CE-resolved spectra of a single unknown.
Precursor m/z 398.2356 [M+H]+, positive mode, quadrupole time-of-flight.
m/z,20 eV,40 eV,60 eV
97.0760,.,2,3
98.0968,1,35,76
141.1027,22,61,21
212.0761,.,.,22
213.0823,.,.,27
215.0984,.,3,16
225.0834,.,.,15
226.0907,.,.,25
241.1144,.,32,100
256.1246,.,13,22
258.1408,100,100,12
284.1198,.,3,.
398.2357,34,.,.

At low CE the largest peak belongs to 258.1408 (C15H17FN3+); by high CE, 241.1144 (C15H14FN2+) is largest.
For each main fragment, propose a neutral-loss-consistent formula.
258.1408 C15H17FN3+, 256.1246 C15H15FN3+, 241.1144 C15H14FN2+, 226.0907 C14H11FN2+, 225.0834 C14H10FN2+, 215.0984 C13H12FN2+, 213.0823 C13H10FN2+, 212.0761 C13H9FN2+
Which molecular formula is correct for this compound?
C22H28FN5O
Any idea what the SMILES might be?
O=C(NC1CCCCNC1)N1CCC(c2nccc(-c3ccc(F)cc3)n2)CC1
